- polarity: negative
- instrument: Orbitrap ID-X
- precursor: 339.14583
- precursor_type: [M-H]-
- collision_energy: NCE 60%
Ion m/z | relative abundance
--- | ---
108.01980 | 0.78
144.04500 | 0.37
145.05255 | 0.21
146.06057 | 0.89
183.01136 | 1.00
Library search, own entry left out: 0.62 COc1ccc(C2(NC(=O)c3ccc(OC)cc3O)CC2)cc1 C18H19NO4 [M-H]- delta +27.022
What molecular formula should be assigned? C18H20N4O3
Identify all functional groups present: amide; lactam; benzene ring; pyrazole
Give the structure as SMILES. O=C1CCc2cc(C(=O)Nc3cnn(CC4CCCO4)c3)ccc2N1
